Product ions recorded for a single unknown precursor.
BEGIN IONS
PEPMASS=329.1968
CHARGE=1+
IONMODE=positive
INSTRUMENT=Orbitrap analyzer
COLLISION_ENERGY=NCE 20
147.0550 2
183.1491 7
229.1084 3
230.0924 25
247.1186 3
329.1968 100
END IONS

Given [M+H]+, one obtains M = 329.1968 - 1.0073 = 328.1895 Da.
5 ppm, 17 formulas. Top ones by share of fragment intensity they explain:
C10H28N6O4S +0.8 ppm, 77%
C18H24N4O2 -1.2 ppm, 100%
C9H26FN8O2P -1.6 ppm, 77%
C18H24N4O2 was retained as the molecular formula: -1.2 ppm, RDBE 9, best fragment agreement.
Explained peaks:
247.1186 C12H15N4O2+, loss of C6H10
230.0924 C12H12N3O2+, loss of C6H13N
229.1084 C12H13N4O+, loss of C6H12O
183.1491 C10H19N2O+, loss of C8H6N2O
Bond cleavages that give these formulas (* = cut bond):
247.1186 *NCCCNC(=O)c1nc(=O)c2ccccc2[nH]1
230.0924 *CCCNC(=O)c1nc(=O)c2ccccc2[nH]1
183.1491 *C(=O)NCCCNC1CCCCC1
The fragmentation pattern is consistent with O=C(NCCCNC1CCCCC1)c1nc(=O)c2ccccc2[nH]1, formula C18H24N4O2.
